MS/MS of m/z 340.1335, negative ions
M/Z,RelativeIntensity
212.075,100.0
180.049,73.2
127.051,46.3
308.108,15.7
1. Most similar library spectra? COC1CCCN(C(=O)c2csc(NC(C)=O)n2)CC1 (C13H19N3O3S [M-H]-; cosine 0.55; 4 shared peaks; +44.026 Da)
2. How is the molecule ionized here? [M-H]-
3. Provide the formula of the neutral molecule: C15H23N3O4S
4. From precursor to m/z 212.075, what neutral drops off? C5H8N2O2
5. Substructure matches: ester; amide; methoxy; urea; thiophene
6. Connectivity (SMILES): CCNC(=O)CNC(=O)Nc1sc(C(C)(C)C)cc1C(=O)OC
7. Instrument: Bruker timsTOF Pro 2
8. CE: 20 eV
9. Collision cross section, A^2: 197.2
